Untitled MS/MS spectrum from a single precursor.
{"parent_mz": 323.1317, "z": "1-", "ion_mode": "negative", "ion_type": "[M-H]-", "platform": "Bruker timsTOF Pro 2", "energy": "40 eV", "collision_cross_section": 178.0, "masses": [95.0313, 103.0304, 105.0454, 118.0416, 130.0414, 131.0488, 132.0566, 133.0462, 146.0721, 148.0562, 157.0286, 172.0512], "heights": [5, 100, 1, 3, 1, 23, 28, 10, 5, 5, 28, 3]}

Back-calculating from [M-H]-, 323.1317 + 1.0073 yields a neutral mass of 324.1390 Da.
46 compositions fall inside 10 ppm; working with C18H17FN4O (+1.0 ppm; RDBE 12).
Going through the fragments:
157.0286 C8H3N3O-, loss of C10H13FN
148.0562 C9H7FN-, loss of C9H9N3O
146.0721 C8H8N3-, loss of C10H8FNO
133.0462 C9H6F-, loss of C9H10N4O
132.0566 C7H6N3-, loss of C11H10FNO
103.0304 C6H3N2-, loss of C12H13FN2O
95.0313 C6H4F-, loss of C12H12N4O
The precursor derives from 2-[(5-cyanopyridin-2-yl)(methyl)amino]-N-(5-fluoro-2,3-dihydro-1H-inden-1-yl)acetamide (C18H17FN4O), SMILES CN(CC(=O)NC1CCc2cc(F)ccc21)c1ccc(C#N)cn1.
